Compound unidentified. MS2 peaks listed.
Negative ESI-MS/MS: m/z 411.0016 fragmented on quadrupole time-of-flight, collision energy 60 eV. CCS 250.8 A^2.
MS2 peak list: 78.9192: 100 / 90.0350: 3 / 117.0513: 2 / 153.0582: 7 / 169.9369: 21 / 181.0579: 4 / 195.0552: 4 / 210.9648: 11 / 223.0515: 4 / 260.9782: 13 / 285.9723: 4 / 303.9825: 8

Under [M-H]-, neutral M equals 411.0016 + 1.0073 = 412.0089 Da.
Elemental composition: C16H17BrN2O4S, -0.9 ppm, RDBE 9.
Peak-by-peak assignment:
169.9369 C6H3BrO-, loss of C10H13N2O3S
78.9192 Br-, loss of C16H16N2O4S; bromide
Interpreted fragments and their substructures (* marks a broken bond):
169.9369 *Oc1cc(*)ccc1Br
Everything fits 2-(4-bromo-3-propoxybenzenesulfonamido)benzamide, C16H17BrN2O4S, SMILES O=S(=O)(Nc1ccccc1C(N)=O)c1ccc(Br)c(OCCC)c1.
